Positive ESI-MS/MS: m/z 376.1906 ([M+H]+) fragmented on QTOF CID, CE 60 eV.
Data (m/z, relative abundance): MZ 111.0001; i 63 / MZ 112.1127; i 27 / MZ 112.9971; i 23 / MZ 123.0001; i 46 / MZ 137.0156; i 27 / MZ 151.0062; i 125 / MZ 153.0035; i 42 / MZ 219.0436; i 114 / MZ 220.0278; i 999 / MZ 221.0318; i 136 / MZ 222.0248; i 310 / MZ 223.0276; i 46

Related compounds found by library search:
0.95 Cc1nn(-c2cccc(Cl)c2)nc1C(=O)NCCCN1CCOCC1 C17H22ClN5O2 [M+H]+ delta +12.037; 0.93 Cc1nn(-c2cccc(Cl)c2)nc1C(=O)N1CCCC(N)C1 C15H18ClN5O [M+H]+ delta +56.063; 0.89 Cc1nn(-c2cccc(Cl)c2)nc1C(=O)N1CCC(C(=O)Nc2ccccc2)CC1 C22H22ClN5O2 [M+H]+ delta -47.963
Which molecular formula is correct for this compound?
C19H26ClN5O
Q: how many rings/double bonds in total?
9
Predicted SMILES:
Cc1nn(-c2cccc(Cl)c2)nc1C(=O)NCCCN1CCCC(C)C1
